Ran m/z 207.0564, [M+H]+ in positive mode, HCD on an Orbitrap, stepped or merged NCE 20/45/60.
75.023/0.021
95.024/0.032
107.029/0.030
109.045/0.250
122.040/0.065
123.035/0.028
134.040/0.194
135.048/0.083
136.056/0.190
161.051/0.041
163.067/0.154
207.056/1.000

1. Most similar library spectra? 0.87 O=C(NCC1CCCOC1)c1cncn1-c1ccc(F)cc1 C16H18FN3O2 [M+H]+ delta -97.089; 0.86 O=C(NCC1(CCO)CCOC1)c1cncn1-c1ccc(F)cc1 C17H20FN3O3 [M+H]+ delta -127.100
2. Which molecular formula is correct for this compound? C10H7FN2O2
3. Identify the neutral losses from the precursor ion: CO2 (carbon dioxide) to 163.067, CH2O2 (formic acid (or H2O + CO)) to 161.051
4. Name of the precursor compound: 1-(4-fluorophenyl)-1H-imidazole-5-carboxylic acid
5. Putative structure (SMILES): O=C(O)c1cncn1-c1ccc(F)cc1
